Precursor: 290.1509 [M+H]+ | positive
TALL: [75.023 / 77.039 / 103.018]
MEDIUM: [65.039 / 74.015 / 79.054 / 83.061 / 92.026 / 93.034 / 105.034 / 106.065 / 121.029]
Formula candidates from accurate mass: C12H20FN3O4 (-0.6 ppm), C8H19N9OS (+1.0 ppm), C15H19N3O3 (+3.4 ppm), C12H20F5NO (-10.0 ppm); 21 CHNOPSFCl formulas within 10 ppm. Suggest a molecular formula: C15H19N3O3. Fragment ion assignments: 103.018 C7H3O+; 93.034 C6H5O+; 77.039 C6H5+; 75.023 C6H3+; 74.015 C6H2+. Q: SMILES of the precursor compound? CCCCc1noc(COc2ccc(C(=O)NC)cc2)n1. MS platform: Bruker timsTOF Pro 2. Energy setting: 60 eV. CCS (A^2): 177.5.
